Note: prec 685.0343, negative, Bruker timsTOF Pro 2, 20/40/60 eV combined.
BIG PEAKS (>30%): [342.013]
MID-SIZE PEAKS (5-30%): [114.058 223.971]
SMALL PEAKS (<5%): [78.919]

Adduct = [2M-H]-
Formula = C14H15BrFNO3
Fragments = 223.971 C9H7BrNO-, 114.058 C5H8NO2-
Diagnostic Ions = 78.919 = bromide
Smiles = O=C(O)C1CCN(C(=O)CCc2ccc(Br)cc2F)C1
